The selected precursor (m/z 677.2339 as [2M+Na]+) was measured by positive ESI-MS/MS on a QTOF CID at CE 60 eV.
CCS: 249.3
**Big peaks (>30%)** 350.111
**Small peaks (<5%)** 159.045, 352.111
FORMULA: C17H17N3O4
RDBE: 11
GROUPS: amide; benzene ring; morpholine; furan
SMILES: c1(C2CN(C(=O)c3oc4ccccc4c3C)CCO2)nnc(C)o1
NAME: 2-(5-methyl-1,3,4-oxadiazol-2-yl)-4-(3-methyl-1-benzofuran-2-carbonyl)morpholine
